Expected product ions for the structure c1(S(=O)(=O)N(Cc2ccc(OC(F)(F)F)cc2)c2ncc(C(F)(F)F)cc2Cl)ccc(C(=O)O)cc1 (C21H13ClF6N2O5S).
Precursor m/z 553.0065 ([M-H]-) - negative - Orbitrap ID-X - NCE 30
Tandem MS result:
84.9902[195] CF3O-;141.0011[266] C6H5O2S-;270.0169[94];286.0117[92];369.0220[1000];509.0138[44]
